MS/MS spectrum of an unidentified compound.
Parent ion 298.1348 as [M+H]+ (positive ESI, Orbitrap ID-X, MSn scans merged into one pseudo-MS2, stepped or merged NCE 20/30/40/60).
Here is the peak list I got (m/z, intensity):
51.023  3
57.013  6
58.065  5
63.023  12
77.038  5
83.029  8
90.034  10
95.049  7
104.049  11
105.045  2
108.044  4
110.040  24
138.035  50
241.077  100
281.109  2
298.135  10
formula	C17H16FN3O
smiles	CCC(N)c1nc2cccc(F)c2c(=O)n1-c1ccccc1
